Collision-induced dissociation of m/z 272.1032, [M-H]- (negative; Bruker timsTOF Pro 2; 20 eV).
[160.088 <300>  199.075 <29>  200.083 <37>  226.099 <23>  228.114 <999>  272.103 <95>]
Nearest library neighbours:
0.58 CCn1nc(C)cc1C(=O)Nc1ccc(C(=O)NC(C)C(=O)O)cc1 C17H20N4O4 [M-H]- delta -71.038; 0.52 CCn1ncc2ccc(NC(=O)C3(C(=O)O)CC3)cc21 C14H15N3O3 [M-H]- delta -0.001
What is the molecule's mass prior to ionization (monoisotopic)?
273.1113
Composition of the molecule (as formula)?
C14H15N3O3
Assign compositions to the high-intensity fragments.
228.114 C13H14N3O-; 200.083 C11H10N3O-; 160.088 C9H10N3-
Functional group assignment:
carboxylic acid, amide, benzene ring, pyrazole
Elucidated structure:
CCn1cc2ccc(NC(=O)C3(C(=O)O)CC3)cc2n1
